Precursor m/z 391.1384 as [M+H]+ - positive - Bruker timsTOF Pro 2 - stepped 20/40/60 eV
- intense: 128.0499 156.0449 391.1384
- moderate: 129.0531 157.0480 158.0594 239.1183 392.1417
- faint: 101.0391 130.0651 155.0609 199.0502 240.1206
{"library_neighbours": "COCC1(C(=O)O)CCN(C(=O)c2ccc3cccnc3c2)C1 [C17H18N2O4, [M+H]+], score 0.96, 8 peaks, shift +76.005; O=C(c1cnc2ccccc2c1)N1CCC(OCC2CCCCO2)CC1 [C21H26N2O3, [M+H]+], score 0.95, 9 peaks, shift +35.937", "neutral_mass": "390.1304", "candidate_formulas": "C19H17F3N4O2 (+2.0 ppm), C9H15F5N10O2 (+3.0 ppm), C11H27N4O7PS (-6.9 ppm), C12H22F3N4O5P (+8.0 ppm), C11H19FN10O3S (-9.0 ppm); 146 CHNOPSFCl formulas within 10 ppm", "formula": "C19H17F3N4O2", "precursor_ion": "C19H18F3N4O2+", "fragments": "239.1183 C15H15N2O+; 158.0594 C10H8NO+; 156.0449 C10H6NO+; 128.0499 C9H6N+", "rdbe": "12", "smiles": "O=C(c1cnc2ccccc2c1)N1CCCCC1c1nnc(CC(F)(F)F)o1"}
